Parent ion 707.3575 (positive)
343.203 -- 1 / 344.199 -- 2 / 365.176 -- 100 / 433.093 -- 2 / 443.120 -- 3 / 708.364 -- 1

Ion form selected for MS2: [2M+Na]+
Monoisotopic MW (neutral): 342.1856
Write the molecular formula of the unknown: C19H23FN4O
MS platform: Bruker timsTOF Pro 2
Collision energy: 20 eV
CCS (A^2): 253.4
